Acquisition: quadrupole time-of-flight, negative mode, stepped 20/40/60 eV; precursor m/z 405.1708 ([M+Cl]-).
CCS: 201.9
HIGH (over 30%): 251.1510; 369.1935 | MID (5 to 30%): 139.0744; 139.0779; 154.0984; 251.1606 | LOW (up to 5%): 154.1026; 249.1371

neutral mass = 370.2005
candidate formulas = C15H29F3N4OS (0.0 ppm), C20H26N4O3 (+2.5 ppm), C11H31N8O2PS (-3.9 ppm), C16H30F3N2O2P (+4.6 ppm), C16H22N10O (+9.7 ppm); 55 CHNOPSFCl formulas within 10 ppm
formula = C20H26N4O3
precursor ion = C20H26ClN4O3-
neutral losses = ClH (hydrogen chloride) to 369.1935
smiles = C(=O)(Cc1ccccc1)N1CCCC1C(=O)Nc1cc(CCOC)nn1C
